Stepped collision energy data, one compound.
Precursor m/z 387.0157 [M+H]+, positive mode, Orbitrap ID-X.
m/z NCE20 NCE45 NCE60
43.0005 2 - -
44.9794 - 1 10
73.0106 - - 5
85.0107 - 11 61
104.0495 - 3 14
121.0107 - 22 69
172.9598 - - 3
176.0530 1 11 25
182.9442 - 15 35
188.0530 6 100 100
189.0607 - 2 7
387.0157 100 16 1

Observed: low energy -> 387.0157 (C18H16BrN2OS+) base peak; high energy -> 188.0530 (C11H10NS+) base peak.
Q: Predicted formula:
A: C18H15BrN2OS
Q: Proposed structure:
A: Cc1nc(-c2ccccc2)sc1CNC(=O)c1cccc(Br)c1
